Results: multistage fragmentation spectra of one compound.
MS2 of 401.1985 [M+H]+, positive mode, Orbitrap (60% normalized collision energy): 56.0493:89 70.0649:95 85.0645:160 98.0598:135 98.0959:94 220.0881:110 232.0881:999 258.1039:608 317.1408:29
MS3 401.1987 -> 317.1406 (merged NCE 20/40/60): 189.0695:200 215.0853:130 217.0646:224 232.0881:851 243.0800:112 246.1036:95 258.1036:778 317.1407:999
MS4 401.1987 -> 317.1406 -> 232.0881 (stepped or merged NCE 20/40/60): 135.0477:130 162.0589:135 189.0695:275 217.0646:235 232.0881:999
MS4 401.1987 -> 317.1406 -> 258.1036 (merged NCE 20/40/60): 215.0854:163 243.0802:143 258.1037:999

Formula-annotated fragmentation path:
C21H26FN4O3+ -(C5H8O)-> C16H18FN4O2+ -(C4H7NO)-> C12H11FN3O+
C21H26FN4O3+ -(C5H8O)-> C16H18FN4O2+ -(C2H5NO)-> C14H13FN3O+
Question: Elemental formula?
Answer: C21H25FN4O3
Question: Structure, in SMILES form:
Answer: COc1ccc(-c2ncnc(N3CC(N(C)C(=O)C4CCCCO4)C3)c2F)cc1
